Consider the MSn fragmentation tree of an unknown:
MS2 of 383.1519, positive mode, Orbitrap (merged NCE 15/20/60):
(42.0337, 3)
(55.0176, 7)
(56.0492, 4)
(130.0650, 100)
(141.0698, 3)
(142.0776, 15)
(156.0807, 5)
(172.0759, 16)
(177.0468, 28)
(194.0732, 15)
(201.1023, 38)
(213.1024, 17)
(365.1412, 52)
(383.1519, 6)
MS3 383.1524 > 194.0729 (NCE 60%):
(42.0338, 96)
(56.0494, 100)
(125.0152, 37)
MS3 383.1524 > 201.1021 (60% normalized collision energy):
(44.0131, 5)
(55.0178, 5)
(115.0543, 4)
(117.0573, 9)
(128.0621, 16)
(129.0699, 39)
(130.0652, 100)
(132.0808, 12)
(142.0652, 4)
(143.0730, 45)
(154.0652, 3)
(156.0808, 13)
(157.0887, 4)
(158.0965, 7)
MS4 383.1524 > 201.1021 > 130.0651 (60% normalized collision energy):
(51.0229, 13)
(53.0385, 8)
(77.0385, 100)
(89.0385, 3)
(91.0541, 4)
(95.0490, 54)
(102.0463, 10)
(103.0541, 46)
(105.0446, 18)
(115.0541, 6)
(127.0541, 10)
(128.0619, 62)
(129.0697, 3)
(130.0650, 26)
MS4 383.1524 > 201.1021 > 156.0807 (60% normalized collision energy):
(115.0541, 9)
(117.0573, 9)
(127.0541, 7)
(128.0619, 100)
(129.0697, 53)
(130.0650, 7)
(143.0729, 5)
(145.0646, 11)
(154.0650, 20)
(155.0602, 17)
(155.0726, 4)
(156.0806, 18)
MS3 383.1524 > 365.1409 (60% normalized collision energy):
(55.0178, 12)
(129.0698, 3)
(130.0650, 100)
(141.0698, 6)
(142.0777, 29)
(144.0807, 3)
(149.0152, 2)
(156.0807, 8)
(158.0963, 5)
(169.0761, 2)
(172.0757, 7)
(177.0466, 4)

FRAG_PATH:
C22H24ClN2O2+ -(C11H11NO2)-> C11H13ClN+
C22H24ClN2O2+ -(C10H11ClO)-> C12H13N2O+ -(C3H5NO)-> C9H8N+
C22H24ClN2O2+ -(C10H11ClO)-> C12H13N2O+ -(CH3NO)-> C11H10N+
C22H24ClN2O2+ -(H2O)-> C22H22ClN2O+
1. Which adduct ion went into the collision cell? [M+H]+
2. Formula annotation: C22H23ClN2O2
3. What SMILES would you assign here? O=C(CCc1c[nH]c2ccccc12)N1CCC(O)(c2ccc(Cl)cc2)CC1
4. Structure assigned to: 1-[4-(4-chlorophenyl)-4-hydroxypiperidin-1-yl]-3-(1H-indol-3-yl)propan-1-one
